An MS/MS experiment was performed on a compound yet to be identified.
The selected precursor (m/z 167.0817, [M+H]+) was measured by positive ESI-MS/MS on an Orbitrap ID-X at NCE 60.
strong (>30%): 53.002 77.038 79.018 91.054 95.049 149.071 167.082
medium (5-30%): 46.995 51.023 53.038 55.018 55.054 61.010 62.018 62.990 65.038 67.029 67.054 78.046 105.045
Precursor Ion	C8H11N2O2+
Formula	C8H10N2O2
Rdbe	5
Groups	carboxylic acid; pyrazole
Smiles	O=C(O)c1cc2n(n1)CCCC2
